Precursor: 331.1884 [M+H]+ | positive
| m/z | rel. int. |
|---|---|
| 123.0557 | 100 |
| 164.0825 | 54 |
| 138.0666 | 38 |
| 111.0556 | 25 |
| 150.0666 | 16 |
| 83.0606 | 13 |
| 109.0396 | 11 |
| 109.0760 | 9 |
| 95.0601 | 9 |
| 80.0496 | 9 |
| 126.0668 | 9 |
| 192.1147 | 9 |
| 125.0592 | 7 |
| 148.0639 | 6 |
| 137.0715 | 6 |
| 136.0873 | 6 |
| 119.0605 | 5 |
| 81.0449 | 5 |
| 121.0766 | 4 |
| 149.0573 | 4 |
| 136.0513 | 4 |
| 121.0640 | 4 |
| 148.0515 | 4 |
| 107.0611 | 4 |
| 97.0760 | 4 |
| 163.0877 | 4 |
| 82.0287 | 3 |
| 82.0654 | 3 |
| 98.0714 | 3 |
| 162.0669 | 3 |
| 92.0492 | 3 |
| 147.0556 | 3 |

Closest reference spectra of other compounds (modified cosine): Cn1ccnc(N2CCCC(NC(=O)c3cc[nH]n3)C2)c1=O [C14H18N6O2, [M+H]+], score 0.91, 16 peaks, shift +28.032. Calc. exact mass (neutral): 330.1804. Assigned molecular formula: C16H22N6O2. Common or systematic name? 1,3-dimethyl-N-[1-(4-methyl-3-oxo-3,4-dihydropyrazin-2-yl)piperidin-3-yl]-1H-pyrazole-5-carboxamide. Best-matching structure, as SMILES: Cc1cc(C(=O)NC2CCCN(c3nccn(C)c3=O)C2)n(C)n1. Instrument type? Bruker timsTOF Pro 2. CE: 60 eV. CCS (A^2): 179.9.
